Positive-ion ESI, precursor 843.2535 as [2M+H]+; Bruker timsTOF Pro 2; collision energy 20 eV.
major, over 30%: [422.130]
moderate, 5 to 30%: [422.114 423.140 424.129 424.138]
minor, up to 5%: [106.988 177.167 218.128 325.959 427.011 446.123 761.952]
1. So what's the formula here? C20H24ClN3O3S
2. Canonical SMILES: CC1(c2ccc(Cl)cc2)CCN(C(=O)NCc2ncccc2S(C)(=O)=O)CC1
3. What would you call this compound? 4-(4-chlorophenyl)-N-[(3-methanesulfonylpyridin-2-yl)methyl]-4-methylpiperidine-1-carboxamide
